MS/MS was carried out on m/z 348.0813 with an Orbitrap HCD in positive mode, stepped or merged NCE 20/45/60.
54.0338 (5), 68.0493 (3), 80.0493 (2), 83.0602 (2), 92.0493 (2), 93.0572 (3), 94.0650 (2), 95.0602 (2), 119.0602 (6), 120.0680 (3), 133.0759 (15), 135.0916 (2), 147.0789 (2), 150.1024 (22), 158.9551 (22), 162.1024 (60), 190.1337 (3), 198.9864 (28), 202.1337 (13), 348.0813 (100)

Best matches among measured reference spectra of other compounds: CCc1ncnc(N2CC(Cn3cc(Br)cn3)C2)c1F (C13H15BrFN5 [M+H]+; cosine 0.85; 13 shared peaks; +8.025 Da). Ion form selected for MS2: [M+H]+. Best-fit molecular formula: C15H18BrN5. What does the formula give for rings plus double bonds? 9. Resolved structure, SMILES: c1(C)cc(N2CC(Cn3cc(Br)cn3)C2)nc(C2CC2)n1.
